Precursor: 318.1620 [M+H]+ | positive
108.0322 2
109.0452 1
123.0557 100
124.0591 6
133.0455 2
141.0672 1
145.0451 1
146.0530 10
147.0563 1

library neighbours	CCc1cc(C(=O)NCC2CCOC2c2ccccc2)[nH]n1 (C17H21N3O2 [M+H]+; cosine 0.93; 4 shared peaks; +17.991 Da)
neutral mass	317.1540
candidate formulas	C17H20FN3O2 (+2.4 ppm), C14H24FN3O2S (-8.2 ppm), C12H18F3N7 (-9.0 ppm), C8H24ClN7O4 (-9.8 ppm); 31 CHNOPSFCl formulas within 10 ppm
formula	C17H20FN3O2
smiles	CCc1cc(C(=O)NCC2CCOC2c2ccc(F)cc2)[nH]n1
instrument	Bruker timsTOF Pro 2
collision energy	60 eV
ccs	177.3
